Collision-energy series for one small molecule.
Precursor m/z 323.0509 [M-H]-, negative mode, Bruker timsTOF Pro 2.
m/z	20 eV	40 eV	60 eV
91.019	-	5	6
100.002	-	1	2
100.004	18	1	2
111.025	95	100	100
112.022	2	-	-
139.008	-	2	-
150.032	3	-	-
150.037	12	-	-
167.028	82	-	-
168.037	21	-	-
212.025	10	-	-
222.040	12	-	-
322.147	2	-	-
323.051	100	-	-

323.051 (C14H12FN2O4S-) dominates at low energy and 111.025 (C6H4FO-) at high energy.
FRAGMENTS: 222.040 C11H9FNOS-; 167.028 C7H7N2OS-; 111.025 C6H4FO-; 100.004 C3H2NO3-
FORMULA: C14H13FN2O4S
SMILES: Cc1nc(COc2ccc(F)cc2)sc1C(=O)NCC(=O)O
